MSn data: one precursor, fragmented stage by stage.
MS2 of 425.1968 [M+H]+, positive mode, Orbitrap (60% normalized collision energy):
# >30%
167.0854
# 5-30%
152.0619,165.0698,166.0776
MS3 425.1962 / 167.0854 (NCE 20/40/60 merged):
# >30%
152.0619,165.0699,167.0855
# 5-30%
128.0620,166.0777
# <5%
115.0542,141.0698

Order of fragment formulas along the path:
C26H25N4O2+, minus C13H14N4O2 gives C13H11+
Formula	C26H24N4O2
Smiles	O=C(c1n[nH]c(=O)c2ccccc12)N1CCN(C(c2ccccc2)c2ccccc2)CC1
Name	4-{[4-(diphenylmethyl)piperazin-1-yl]carbonyl}phthalazin-1(2H)-one
